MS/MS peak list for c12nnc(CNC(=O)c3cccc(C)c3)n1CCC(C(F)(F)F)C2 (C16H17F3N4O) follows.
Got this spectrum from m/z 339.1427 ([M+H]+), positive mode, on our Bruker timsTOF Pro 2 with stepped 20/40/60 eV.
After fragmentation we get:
339.143 983 C16H18F3N4O+
204.075 175 C8H9F3N3+
192.074 82 C7H9F3N3+
147.081 52
119.049 999 C8H7O+
91.054 729 C7H7+
65.039 32
Ion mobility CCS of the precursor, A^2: 178.8
